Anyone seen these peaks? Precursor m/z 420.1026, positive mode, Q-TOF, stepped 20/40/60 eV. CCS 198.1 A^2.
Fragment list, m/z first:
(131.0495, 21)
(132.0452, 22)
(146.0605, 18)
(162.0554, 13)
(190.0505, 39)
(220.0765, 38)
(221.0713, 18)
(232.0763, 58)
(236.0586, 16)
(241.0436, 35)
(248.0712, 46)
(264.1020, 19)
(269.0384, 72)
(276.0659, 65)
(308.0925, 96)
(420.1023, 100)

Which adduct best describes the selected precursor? [M+H]+. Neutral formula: C22H17N3O4S. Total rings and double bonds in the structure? 16. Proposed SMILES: COC(=O)c1cccc(NC(=O)c2oc3ccccc3c2CSc2ncccn2)c1.
